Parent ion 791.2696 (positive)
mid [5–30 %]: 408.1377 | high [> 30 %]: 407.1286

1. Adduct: [2M+Na]+
2. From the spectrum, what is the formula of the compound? C20H18F2N4O2
3. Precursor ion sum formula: C40H36F4N8NaO4+
4. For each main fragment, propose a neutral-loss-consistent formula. 407.1286 C20H18F2N4NaO2+
5. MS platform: Bruker timsTOF Pro 2
6. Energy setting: 20 eV
7. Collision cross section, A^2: 261.9
